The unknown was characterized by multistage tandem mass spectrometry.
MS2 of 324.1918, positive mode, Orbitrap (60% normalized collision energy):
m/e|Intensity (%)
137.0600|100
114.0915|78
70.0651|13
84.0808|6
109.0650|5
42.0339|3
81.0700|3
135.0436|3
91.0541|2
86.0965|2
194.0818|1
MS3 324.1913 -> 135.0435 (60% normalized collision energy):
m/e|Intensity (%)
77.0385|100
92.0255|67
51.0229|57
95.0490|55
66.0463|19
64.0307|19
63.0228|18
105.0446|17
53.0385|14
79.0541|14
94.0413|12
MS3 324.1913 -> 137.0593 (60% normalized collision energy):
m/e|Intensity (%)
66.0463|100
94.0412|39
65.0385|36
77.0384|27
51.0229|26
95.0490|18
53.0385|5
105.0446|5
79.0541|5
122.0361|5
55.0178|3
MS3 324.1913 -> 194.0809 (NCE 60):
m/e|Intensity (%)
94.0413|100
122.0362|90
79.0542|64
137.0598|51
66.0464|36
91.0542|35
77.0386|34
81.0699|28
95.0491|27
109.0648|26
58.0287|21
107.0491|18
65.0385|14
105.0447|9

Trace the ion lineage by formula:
C16H26N3O4+ -(C8H19N3O2)-> C8H7O2+
C16H26N3O4+ -(C8H17N3O2)-> C8H9O2+
C16H26N3O4+ -(C6H14N2O)-> C10H12NO3+
ADDUCT	[M+H]+
FORMULA	C16H25N3O4
SMILES	COc1cccc(CNCCN2CCOCC2)c1OCC(N)=O
NAME	2-[2-methoxy-6-({[2-(morpholin-4-yl)ethyl]amino}methyl)phenoxy]acetamide
